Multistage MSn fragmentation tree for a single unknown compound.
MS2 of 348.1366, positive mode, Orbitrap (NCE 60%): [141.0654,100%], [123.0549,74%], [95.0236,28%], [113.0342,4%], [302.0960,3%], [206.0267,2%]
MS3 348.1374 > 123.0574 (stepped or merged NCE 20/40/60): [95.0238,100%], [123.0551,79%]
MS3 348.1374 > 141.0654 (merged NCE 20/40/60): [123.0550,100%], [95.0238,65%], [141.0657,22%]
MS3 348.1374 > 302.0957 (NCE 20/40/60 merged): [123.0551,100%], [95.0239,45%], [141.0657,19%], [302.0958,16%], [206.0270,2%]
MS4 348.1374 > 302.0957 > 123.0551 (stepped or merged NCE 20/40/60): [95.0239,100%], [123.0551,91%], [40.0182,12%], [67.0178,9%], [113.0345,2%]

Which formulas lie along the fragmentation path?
C17H22N3O3S+ -(C2H6O)-> C15H16N3O2S+ -(C9H9NOS)-> C6H7N2O+
{"adduct": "[M+H]+", "formula": "C17H21N3O3S", "smiles": "s1c2c(c(C(=O)OCC)c1NC(=O)c1ccn(CC)n1)CCCC2", "name": "ethyl 2-{[(1-ethyl-1H-pyrazol-3-yl)carbonyl]amino}-4,5,6,7-tetrahydro-1-benzothiophene-3-carboxylate"}
